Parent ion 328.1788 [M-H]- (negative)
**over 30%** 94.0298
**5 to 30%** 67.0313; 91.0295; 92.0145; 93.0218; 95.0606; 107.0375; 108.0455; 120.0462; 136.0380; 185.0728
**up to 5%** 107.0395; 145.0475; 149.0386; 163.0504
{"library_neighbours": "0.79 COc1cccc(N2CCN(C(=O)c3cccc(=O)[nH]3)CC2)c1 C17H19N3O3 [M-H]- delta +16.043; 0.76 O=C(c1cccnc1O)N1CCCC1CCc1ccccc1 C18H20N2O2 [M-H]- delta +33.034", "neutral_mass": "329.1852", "candidate_formulas": "C9H25ClFN9O (+1.9 ppm), C17H23N5O2 (+2.7 ppm), C12H21F2N9 (-8.3 ppm), C10H28FN7S2 (+8.8 ppm), C14H24F5N3 (-9.0 ppm); 26 CHNOPSFCl formulas within 10 ppm", "formula": "C17H23N5O2", "fragments": "120.0462 C7H6NO-, 108.0455 C6H6NO-, 95.0606 C5H7N2-, 94.0298 C5H4NO-, 91.0295 C5H3N2-", "groups": "amide, tertiary amine, pyridine, imidazole", "smiles": "CCn1ccnc1CN1CCCN(C(=O)c2cccnc2O)CC1", "instrument": "Bruker timsTOF Pro 2", "collision_energy": "60 eV", "ccs": "176.5"}
